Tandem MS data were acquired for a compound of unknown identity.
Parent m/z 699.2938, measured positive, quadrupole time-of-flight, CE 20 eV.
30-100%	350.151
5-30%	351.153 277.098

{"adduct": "[2M+H]+", "fragments": "350.151 C20H20N3O3+; 277.098 C17H13N2O2+", "formula": "C20H19N3O3", "rdbe": "13", "smiles": "CC(=O)N(C)Cc1cccc(NC(=O)c2ncoc2-c2ccccc2)c1"}
